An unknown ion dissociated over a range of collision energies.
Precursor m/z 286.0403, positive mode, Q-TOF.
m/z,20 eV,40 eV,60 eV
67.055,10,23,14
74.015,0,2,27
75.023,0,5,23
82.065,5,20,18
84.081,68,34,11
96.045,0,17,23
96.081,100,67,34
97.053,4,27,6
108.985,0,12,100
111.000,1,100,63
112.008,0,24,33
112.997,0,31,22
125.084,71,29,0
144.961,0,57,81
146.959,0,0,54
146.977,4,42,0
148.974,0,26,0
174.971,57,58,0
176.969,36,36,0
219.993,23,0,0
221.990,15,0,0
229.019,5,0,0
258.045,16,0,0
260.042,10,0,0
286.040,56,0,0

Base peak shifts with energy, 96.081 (C6H10N+) first, then 108.985 (C6H2Cl+) at the top of the ramp.
1. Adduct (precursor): [M+H-H2O]+
2. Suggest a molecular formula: C13H15Cl2NO3
3. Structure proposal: O=C(COc1ccc(Cl)cc1Cl)NCC1(CO)CC1
